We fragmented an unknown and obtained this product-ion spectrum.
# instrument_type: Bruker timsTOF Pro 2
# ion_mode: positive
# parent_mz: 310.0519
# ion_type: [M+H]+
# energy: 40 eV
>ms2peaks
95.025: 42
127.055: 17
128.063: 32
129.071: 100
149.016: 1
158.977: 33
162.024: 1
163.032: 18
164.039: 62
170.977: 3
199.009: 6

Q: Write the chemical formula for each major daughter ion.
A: 199.009 C10H9Cl2+, 164.039 C10H9Cl+, 163.032 C10H8Cl+, 158.977 C7H5Cl2+, 129.071 C10H9+, 128.063 C10H8+, 127.055 C10H7+
Q: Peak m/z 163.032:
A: C10H8Cl+
Q: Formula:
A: C14H13Cl2N3O
Q: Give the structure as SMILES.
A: O=C(NC1CC(c2ccc(Cl)c(Cl)c2)C1)c1cc[nH]n1
